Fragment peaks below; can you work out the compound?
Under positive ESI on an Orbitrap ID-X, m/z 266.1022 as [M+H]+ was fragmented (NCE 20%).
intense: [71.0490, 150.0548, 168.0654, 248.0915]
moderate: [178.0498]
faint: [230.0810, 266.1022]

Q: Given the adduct [M+H]+, what is the neutral mass? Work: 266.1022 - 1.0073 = 265.0949 Da.
Q: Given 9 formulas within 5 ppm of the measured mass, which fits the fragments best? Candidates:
C13H15NO5 -0.4 ppm, 99%
C11H17F2NO2S +0.4 ppm, 85%
C8H16ClN5O3 +2.9 ppm, 50%
C7H16N5O4P +3.5 ppm, 80%
C10H16FNO6 -4.7 ppm, 45%
Top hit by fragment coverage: C13H15NO5 [-0.4 ppm, RDBE 7]
The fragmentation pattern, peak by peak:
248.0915 C13H14NO4+, loss of water (H2O)
178.0498 C9H8NO3+, loss of C4H8O2
168.0654 C8H10NO3+, loss of C5H6O2
150.0548 C8H8NO2+, loss of C5H8O3
71.0490 C4H7O+, loss of C9H9NO4
It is 5-methoxy-2-[(2S)-oxolane-2-amido]benzoic acid, C13H15NO5; SMILES string COc1ccc(NC(=O)C2CCCO2)c(C(=O)O)c1.
